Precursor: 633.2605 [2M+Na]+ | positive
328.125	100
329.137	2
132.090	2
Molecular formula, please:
C13H18F3N3O2
Instrument:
Bruker timsTOF Pro 2
Energy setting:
60 eV
CCS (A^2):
234.6
